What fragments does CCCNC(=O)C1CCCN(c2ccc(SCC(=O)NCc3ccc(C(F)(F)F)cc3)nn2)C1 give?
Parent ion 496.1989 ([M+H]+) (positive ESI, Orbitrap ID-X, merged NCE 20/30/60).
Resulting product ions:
>30%: m/z 321.138 [C15H21N4O2S+]
5-30%: m/z 234.070 [C11H12N3OS+], 262.064 [C12H12N3O2S+], 293.143 [C14H21N4OS+], 496.199 [C23H29F3N5O2S+]
<5%: m/z 72.081 [C4H10N+], 84.081 [C5H10N+], 94.065 [C6H8N+], 153.012 [C6H5N2OS+], 251.121, 261.080 [C12H13N4OS+], 265.137
